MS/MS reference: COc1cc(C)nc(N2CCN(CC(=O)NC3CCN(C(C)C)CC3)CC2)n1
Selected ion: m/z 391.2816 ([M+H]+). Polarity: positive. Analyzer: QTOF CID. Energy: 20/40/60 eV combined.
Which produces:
major, > 30 %: 166.0987 391.2830
moderate, 5–30 %: 140.0828 192.1141 221.1409
minor, ≤ 5 %: 123.0560 126.1287
CCS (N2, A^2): 208.6
